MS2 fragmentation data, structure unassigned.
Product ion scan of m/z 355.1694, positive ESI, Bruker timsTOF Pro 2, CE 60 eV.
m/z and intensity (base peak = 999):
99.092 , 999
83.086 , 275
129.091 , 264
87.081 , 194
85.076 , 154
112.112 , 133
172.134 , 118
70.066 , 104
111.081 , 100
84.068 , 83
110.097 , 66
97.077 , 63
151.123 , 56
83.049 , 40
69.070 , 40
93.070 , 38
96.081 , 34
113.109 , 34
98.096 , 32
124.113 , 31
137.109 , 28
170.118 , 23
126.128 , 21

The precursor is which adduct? [M+H]+
Neutral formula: C17H26N2O4S
Enter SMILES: CC(C)(CCN1CCN(S(=O)(=O)c2ccccc2)CC1)CC(=O)O
What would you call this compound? 5-[4-(benzenesulfonyl)piperazin-1-yl]-3,3-dimethylpentanoic acid
